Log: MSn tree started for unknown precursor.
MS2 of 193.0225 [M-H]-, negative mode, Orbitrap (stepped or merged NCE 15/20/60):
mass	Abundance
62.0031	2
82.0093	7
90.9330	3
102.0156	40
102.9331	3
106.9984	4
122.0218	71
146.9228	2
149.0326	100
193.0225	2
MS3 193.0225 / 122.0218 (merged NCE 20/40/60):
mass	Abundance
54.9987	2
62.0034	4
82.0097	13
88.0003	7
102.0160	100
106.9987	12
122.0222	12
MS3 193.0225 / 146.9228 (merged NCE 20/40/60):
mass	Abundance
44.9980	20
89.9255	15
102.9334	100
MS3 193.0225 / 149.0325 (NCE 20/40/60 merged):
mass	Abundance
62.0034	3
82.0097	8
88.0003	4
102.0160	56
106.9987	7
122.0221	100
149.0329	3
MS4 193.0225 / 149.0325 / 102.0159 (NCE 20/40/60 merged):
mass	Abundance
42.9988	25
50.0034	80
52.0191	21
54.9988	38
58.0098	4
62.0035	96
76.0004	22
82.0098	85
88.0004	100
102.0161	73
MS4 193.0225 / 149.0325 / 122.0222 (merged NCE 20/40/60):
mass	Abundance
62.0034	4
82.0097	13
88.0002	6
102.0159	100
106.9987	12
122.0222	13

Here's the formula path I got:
C6H4F3N2O2-, minus CO2 gives C5H4F3N2-, minus CH2FN gives C4H2F2N-
C6H4F3N2O2-, minus CO2 gives C5H4F3N2-, minus CHN gives C4H3F3N-
Question: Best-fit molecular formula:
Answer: C6H5F3N2O2
Question: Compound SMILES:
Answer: Cn1ncc(C(F)(F)F)c1C(=O)O
